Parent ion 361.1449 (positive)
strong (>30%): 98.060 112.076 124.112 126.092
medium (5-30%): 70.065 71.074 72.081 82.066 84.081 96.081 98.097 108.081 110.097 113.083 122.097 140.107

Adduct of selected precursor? [M+H]+
Suggest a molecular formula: C16H20N6O2S
Sum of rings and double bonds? 10
Annotated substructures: alcohol; tertiary amine; piperidine; thiophene
Candidate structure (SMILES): CC(c1nc(-c2cccs2)no1)N1CCCC(O)(Cn2ccnn2)C1
Instrument: Bruker timsTOF Pro 2
Energy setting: 60 eV
CCS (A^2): 182.3
